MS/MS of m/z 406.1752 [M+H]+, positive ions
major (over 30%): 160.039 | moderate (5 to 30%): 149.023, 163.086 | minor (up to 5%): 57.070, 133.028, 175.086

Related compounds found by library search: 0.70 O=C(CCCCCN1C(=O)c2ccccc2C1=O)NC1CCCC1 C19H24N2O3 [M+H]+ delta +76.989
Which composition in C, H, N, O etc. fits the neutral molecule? C23H23N3O4
What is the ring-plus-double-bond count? 14
SMILES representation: C1(=O)c2ccccc2C(=O)N1CC(=O)Nc1ccc2c(c1)CCC(=O)N2CC(C)C
Instrument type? Orbitrap ID-X
Collision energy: 60% (normalized)
